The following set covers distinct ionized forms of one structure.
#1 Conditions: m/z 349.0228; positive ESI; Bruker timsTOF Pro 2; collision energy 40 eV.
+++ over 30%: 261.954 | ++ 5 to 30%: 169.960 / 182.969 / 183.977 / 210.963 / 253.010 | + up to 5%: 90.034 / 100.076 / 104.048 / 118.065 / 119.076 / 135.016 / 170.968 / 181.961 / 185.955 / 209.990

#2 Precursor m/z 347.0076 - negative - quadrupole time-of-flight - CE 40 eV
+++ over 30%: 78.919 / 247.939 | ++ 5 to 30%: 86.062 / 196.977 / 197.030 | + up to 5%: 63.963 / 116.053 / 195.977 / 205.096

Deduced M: 348.0155 from 349.0228 as [M+H]+; 348.0149 from 347.0076 as [M-H]-.
Formula	C12H17BrN2O3S
Fragments	from the [M+H]+ precursor, 261.954 C8H9BrNO2S+; 253.010 C11H12BrNO+; 183.977 C7H7BrN+; 182.969 C7H6BrN+; 169.960 C6H5BrN+
Smiles	CC(C)(CNc1c(Br)cccc1S(C)(=O)=O)C(N)=O
